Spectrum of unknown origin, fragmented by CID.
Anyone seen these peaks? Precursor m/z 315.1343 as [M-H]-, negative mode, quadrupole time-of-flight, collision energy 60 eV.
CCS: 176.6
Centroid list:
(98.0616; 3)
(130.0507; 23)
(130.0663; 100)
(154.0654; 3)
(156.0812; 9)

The [M-H]- assignment implies a neutral mass of 315.1343 + 1.0073 = 316.1416 Da.
Considering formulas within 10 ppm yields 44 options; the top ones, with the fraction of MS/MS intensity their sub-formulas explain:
C17H20N2O4 -2.3 ppm, 100%
C10H17FN8O3 +2.6 ppm, 100%
C13H16N8O2 +6.2 ppm, 100%
Both C17H20N2O4 and C13H16N8O2 annotate the same product ions, yet the formula is C17H20N2O4 (-2.3 ppm, RDBE 9).
Reading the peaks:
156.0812 C11H10N-, loss of C6H9NO4
154.0654 C11H8N-, loss of C6H11NO4
130.0663 C9H8N-, loss of C8H11NO4
130.0507 C5H8NO3-, loss of C12H11NO
Fragment-to-structure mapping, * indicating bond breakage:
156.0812 *CCc1c[nH]c2c(C)cccc12
130.0663 *c1c[nH]c2c(C)cccc12
130.0507 *N1CCOCC1C(=O)O
Structure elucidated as C(CC(=O)N1CCOCC1C(=O)O)c1c[nH]c2c(C)cccc12; its formula is C17H20N2O4.
